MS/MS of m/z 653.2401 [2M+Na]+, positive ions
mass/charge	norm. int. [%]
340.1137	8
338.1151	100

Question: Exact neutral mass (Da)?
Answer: 315.1253
Question: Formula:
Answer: C13H21N3O4S
Question: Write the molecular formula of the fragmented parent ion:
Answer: C26H42N6NaO8S2+
Question: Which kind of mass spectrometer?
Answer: Bruker timsTOF Pro 2
Question: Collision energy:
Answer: stepped 20/40/60 eV
Question: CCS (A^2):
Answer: 265.7
